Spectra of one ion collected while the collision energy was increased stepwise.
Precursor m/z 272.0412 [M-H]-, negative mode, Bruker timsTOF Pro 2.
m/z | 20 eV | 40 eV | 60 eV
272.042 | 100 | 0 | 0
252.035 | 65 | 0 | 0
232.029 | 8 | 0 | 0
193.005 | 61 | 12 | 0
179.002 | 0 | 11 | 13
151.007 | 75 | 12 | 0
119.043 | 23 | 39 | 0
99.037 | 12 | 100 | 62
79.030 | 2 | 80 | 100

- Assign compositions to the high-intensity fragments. 252.035 C11H8ClFN3O-, 193.005 C8H4ClN3O-, 179.002 C8H4ClN2O-, 151.007 C7H4ClN2-
- Which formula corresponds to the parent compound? C11H10ClF2N3O
- Inferred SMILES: CC(F)(F)CNc1nnc(-c2cccc(Cl)c2)o1
